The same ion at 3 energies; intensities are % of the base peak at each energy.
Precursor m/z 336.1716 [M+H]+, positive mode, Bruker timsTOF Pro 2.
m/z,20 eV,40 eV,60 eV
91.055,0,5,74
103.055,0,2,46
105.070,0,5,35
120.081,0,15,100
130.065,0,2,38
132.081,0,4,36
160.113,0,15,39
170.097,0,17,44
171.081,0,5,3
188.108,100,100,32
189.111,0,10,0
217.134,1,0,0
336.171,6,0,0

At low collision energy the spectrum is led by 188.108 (C12H14NO+); at high energy, 120.081 (C8H10N+) takes over.
fragments	188.108 C12H14NO+; 170.097 C12H12N+; 160.113 C11H14N+; 132.081 C9H10N+; 130.065 C9H8N+; 120.081 C8H10N+; 105.070 C8H9+; 103.055 C8H7+
formula	C20H21N3O2
smiles	c1(C(CN2CCCC2=O)NCc2nc3ccccc3o2)ccccc1
